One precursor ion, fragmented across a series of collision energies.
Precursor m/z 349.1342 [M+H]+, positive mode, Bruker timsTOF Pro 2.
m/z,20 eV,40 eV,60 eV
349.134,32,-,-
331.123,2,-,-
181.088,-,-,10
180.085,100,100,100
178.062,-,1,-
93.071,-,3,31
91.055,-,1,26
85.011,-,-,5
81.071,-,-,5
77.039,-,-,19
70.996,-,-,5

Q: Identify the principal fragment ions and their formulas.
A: 180.085 C10H14NS+
Q: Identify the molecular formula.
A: C16H20N4O3S
Q: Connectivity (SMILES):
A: CC(NC(=O)c1c(C(=O)O)cnn1C)c1nc2c(s1)CCCCC2
